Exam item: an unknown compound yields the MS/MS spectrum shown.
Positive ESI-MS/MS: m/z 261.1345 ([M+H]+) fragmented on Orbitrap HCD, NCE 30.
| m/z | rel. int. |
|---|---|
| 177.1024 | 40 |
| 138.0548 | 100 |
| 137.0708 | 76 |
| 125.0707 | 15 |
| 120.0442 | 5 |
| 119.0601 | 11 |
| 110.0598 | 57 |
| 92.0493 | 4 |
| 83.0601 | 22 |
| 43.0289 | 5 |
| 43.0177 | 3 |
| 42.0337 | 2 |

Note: [M+H]+ assumed; M = 261.1345 - 1.0073 = 260.1272 Da.
With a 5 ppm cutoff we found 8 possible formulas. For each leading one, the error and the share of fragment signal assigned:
C13H16N4O2 -0.4 ppm, 100%
C8H17ClN8 +2.9 ppm, 44%
C10H17FN4O3 -4.8 ppm, 83%
best_formula=C13H16N4O2 ppm_error=-0.4 rdbe=8
Key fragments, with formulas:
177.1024 C10H13N2O+, loss of C3H4N2O
137.0708 C7H9N2O+, loss of C6H8N2O
125.0707 C6H9N2O+, loss of C7H8N2O
110.0598 C6H8NO+, loss of C7H9N3O
83.0601 C4H7N2+, loss of C9H10N2O2
Compound: 6-methyl-N-[2-(5-methyl-1,2,4-oxadiazol-3-yl)propan-2-yl]pyridine-2-carboxamide. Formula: C13H16N4O2. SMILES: Cc1cccc(C(=O)NC(C)(C)c2noc(C)n2)n1.
